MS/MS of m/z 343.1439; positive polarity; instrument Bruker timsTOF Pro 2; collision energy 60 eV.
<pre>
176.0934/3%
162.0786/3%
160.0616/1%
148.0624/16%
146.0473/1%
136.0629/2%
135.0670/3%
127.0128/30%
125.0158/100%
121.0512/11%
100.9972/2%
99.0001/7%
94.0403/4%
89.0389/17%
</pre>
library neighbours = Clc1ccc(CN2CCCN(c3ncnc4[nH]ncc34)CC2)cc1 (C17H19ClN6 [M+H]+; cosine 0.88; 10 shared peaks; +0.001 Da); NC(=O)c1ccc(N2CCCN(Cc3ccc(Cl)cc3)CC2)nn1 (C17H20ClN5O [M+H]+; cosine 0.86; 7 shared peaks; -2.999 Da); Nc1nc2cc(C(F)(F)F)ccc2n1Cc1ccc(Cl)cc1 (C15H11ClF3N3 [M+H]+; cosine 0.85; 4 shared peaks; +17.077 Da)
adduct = [M+H]+
candidate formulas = C17H19ClN6 (+1.9 ppm), C11H21ClF2N6O2 (-4.8 ppm), C20H17F3N2 (+6.5 ppm), C10H18N10O2S (+9.2 ppm), C9H20F2N8O2S (-9.3 ppm); 65 CHNOPSFCl formulas within 10 ppm
formula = C17H19ClN6
fragments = 148.0624 C6H6N5+; 125.0158 C7H6Cl+; 121.0512 C5H5N4+; 89.0389 C7H5+
groups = tertiary amine; benzene ring; aryl chloride
smiles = Clc1ccc(CN2CCCN(c3nccn4cnnc34)CC2)cc1
